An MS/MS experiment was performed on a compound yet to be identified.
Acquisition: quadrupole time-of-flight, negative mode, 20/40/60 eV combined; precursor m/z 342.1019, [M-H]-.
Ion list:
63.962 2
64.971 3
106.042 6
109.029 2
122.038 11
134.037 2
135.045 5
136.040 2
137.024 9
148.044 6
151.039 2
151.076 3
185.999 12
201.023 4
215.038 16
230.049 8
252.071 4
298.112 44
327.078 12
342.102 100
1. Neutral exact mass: 343.1090
2. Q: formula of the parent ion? C15H20NO6S-
3. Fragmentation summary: 327.078 C14H17NO6S-; 298.112 C14H20NO4S-; 230.049 C9H12NO4S-; 215.038 C9H11O4S-; 201.023 C8H9O4S-; 148.044 C5H10NO2S-; 135.045 C8H7O2-; 106.042 C7H6O-
4. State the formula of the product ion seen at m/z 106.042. C7H6O-
5. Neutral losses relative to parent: CH3 (a methyl radical) to 327.078, CO2 (carbon dioxide) to 298.112
6. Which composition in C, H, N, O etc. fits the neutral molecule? C15H21NO6S
7. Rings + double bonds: 6
8. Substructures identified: carboxylic acid, methoxy, sulfonamide, benzene ring, piperidine
9. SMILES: COc1cc(S(=O)(=O)N2CCC(C(=O)O)CC2)c(OC)cc1C
